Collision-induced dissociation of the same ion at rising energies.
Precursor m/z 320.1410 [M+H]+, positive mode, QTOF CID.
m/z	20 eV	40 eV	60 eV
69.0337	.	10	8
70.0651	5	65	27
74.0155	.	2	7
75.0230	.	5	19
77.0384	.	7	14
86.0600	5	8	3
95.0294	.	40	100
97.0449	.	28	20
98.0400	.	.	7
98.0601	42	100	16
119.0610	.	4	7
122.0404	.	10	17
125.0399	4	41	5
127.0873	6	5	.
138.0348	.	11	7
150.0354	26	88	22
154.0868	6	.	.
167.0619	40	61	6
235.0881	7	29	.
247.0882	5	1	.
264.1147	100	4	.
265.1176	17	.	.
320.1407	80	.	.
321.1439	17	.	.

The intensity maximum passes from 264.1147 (C13H15FN3O2+) at low energy to 95.0294 (C6H4F+) at high energy.
{"fragments": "264.1147 C13H15FN3O2+; 235.0881 C12H12FN2O2+; 167.0619 C8H8FN2O+; 125.0399 C7H6FO+; 98.0601 C5H8NO+; 97.0449 C6H6F+; 95.0294 C6H4F+; 77.0384 C6H5+", "formula": "C16H18FN3O3", "smiles": "CCC(=O)N1CCC(c2nc(COc3cccc(F)c3)no2)C1", "name": "1-(3-{3-[(3-fluorophenoxy)methyl]-1,2,4-oxadiazol-5-yl}pyrrolidin-1-yl)propan-1-one"}
